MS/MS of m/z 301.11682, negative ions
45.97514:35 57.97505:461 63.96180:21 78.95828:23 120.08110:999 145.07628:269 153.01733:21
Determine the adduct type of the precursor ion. [M-H]-
Formula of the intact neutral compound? C17H19FN2S
Canonical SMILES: Cc1ccc(C)c(NC(=S)NCCc2ccc(F)cc2)c1
Which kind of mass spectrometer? Orbitrap ID-X
CE: NCE 60%
